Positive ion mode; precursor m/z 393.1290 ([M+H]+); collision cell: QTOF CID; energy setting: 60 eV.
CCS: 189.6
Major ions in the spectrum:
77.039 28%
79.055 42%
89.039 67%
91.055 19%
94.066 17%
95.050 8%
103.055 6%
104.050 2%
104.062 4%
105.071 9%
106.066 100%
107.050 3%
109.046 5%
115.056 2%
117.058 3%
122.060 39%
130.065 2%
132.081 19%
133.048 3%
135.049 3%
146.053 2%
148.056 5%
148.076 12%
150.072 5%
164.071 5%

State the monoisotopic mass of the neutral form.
392.1206
What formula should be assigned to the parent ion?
C19H22FN2O4S+
Give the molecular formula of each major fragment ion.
148.076 C9H10NO+; 109.046 C7H6F+; 106.066 C7H8N+
The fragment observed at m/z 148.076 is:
C9H10NO+
Precursor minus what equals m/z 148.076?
C10H12FNO3S
Structurally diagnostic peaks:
109.046 = fluorobenzyl
Formula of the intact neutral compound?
C19H21FN2O4S
What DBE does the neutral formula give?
10
Contained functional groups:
amide; sulfonamide; benzene ring; morpholine; aryl fluoride
Which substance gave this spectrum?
N-[(4-{[3-(3-fluorophenyl)morpholin-4-yl]sulfonyl}phenyl)methyl]acetamide
What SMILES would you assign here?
CC(=O)NCc1ccc(S(=O)(=O)N2CCOCC2c2cccc(F)c2)cc1
